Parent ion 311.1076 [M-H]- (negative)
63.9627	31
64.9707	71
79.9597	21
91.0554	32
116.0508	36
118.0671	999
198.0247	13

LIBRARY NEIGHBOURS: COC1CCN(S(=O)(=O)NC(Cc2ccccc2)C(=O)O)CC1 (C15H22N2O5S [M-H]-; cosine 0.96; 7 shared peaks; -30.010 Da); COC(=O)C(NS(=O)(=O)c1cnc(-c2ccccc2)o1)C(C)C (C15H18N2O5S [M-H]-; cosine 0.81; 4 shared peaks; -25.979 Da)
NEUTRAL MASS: 312.1144
FORMULA: C14H20N2O4S
FRAGMENTS: 118.0671 C8H8N-; 116.0508 C8H6N-; 91.0554 C7H7-; 64.9707 HO2S-; 63.9627 O2S-
SMILES: CC1CCCN1S(=O)(=O)NC(Cc1ccccc1)C(=O)O
INSTRUMENT: Bruker timsTOF Pro 2
COLLISION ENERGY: 40 eV
CCS: 171.0
